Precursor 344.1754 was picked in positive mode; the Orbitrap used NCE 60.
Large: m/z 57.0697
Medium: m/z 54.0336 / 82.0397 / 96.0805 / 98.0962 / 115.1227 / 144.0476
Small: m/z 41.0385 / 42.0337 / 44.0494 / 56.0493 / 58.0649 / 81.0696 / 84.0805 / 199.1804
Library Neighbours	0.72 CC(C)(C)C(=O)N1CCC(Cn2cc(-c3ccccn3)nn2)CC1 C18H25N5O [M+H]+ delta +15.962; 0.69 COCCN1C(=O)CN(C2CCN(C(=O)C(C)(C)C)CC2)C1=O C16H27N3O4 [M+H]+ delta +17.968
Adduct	[M+H]+
Neutral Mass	343.1678
Formula	C14H25N5O3S
Fragments	199.1804 C11H23N2O+, 144.0476 C6H10NOS+, 115.1227 C6H15N2+, 98.0962 C6H12N+, 96.0805 C6H10N+, 82.0397 C3H4N3+, 57.0697 C4H9+, 54.0336 C3H4N+
Groups	amide, sulfonamide, piperidine
Smiles	Cn1nncc1S(=O)(=O)N1CCCC(CNC(=O)C(C)(C)C)C1
